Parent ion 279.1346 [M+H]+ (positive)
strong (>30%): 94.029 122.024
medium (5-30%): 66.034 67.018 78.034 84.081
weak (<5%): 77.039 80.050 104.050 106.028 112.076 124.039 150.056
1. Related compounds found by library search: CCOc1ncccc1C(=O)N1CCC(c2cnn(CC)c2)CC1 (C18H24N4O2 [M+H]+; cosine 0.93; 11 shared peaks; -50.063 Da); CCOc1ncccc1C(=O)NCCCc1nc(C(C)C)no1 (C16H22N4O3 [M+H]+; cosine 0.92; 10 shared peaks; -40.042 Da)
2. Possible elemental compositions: C14H18N2O4 (+2.4 ppm), C8H19N6O3P (+6.1 ppm), C14H19ClN4 (-9.0 ppm); 20 CHNOPSFCl formulas within 10 ppm
3. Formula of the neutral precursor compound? C14H18N2O4
4. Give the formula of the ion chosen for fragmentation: C14H19N2O4+
5. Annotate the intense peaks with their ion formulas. 122.024 C6H4NO2+; 94.029 C5H4NO+; 66.034 C4H4N+
6. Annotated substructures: carboxylic acid, amide, pyridine, piperidine
7. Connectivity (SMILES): CCOc1ncccc1C(=O)N1CCCC(C(=O)O)C1
8. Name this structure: 1-(2-ethoxypyridine-3-carbonyl)piperidine-3-carboxylic acid
9. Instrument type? Bruker timsTOF Pro 2
10. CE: 60 eV
11. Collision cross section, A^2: 159.3
